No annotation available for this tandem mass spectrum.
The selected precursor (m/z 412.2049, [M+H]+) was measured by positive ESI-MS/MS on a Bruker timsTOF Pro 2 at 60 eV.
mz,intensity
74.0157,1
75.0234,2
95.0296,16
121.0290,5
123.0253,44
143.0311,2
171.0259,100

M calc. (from [M+H]+): 412.2049 - 1.0073 = 411.1976 Da
Of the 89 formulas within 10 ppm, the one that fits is C20H27F2N3O4 (+1.6 ppm, RDBE 8).
How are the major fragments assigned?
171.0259 C8H5F2O2+, loss of C12H23N3O2
95.0296 C6H4F+, loss of C14H24FN3O4
Rough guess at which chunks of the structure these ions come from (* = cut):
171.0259 *C(=O)c1ccccc1OC(F)F
Our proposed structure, COCCN1CCN(C(=O)C2CCCN2C(=O)c2ccccc2OC(F)F)CC1, matches the formula C20H27F2N3O4.
